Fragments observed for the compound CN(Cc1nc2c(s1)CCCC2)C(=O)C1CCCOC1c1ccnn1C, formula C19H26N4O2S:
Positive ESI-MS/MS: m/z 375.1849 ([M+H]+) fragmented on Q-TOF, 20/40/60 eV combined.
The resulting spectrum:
>30% at m/z 152.0534	375.1856.
5-30% at m/z 111.0266	154.0492	183.0954	193.0976.
<5% at m/z 95.0603	121.0766	147.0921	165.0659	175.0873	209.0749.
CCS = 182.4
